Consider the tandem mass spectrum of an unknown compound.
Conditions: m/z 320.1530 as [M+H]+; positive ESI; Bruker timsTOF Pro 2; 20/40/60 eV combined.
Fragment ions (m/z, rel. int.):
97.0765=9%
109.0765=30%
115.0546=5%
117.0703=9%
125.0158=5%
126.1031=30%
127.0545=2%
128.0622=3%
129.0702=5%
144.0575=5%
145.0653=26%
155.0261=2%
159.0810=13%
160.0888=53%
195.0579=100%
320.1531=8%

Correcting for [M+H]+, the parent compound comes out at 320.1530 - 1.0073 = 319.1457 Da.
Accurate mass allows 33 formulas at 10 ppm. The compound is C17H22ClN3O (+1.8 ppm, 8 rings plus double bonds).
Assign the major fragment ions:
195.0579 C11H12ClO+, loss of C6H11N3
159.0810 C11H11O+, loss of C6H12ClN3
145.0653 C10H9O+, loss of C7H14ClN3
126.1031 C6H12N3+, loss of C11H11ClO
117.0703 C9H9+, loss of C8H14ClN3O
109.0765 C6H9N2+, loss of C11H14ClNO
97.0765 C5H9N2+, loss of C12H14ClNO
For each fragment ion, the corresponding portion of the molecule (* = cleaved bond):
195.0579 *C1CCCc2c(OC)ccc(Cl)c21
159.0810 *c1ccc(OC)c2c1C(*)CCC2
126.1031 *NCc1cc(C)nn1C
109.0765 *Cc1cc(C)nn1C
The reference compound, COc1ccc(Cl)c2c1CCCC2NCc1cc(C)nn1C, has the formula C17H22ClN3O.
